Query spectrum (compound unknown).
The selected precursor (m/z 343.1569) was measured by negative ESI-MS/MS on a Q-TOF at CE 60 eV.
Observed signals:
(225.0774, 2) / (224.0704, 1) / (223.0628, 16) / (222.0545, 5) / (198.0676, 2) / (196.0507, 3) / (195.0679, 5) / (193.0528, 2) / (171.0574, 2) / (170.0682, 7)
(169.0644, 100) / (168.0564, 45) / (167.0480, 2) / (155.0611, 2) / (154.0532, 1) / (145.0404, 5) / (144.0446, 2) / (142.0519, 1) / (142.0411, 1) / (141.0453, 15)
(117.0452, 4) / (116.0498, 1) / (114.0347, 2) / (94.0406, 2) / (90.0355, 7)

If [M-H]- is correct, the neutral compound is 343.1569 + 1.0073 = 344.1642 Da.
Accurate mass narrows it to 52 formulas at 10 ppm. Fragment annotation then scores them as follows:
C21H20N4O +1.4 ppm, 97%
C18H21FN4O2 -2.0 ppm, 97%
C14H17FN10 +5.8 ppm, 96%
Candidate C21H20N4O preferred (+1.4 ppm, RDBE 14); candidates such as C18H21FN4O2 achieve the same coverage only with more heteroatom kinds.
Formulas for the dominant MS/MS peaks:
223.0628 C12H7N4O-, loss of C9H12
222.0545 C12H6N4O-, loss of C9H13
195.0679 C11H7N4-, loss of C10H12O
168.0564 C10H6N3-, loss of C11H13NO
90.0355 C6H4N-, loss of C15H15N3O
Taken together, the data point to CC1CN(C(=O)c2cccc(Nc3cnccn3)c2)C1c1ccccc1 (C21H20N4O).
